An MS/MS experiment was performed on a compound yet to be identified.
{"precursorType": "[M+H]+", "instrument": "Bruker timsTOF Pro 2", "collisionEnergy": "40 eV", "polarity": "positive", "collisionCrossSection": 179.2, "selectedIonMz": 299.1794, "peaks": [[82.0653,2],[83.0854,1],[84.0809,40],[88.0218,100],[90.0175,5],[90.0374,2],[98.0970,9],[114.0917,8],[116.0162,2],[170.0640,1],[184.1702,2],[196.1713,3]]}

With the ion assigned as [M+H]+, the free molecule has mass 299.1794 - 1.0073 = 298.1721.
19 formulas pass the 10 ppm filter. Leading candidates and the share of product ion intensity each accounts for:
C12H27FN2O3S -1.7 ppm, 96%
C15H26N2O2S +2.1 ppm, 97%
C10H27ClN6S +5.0 ppm, 94%
Since C15H26N2O2S explains more fragment intensity than any rival, it was chosen (+2.1 ppm, RDBE 4).
My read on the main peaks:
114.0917 C6H12NO+, loss of C9H15NOS
98.0970 C6H12N+, loss of C9H15NO2S
88.0218 C3H6NS+, loss of C12H21NO2
84.0809 C5H10N+, loss of C10H17NO2S; tetrahydropyridinium (piperidine type)
Matched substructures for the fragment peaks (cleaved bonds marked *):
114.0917 *COC1CCN(*)CC1
88.0218 *C1CSCN1
84.0809 *C1CCN(*)CC1
The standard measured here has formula C15H26N2O2S and structure O=C(C1CSCN1)N1CCC(OCC2CCCC2)CC1.
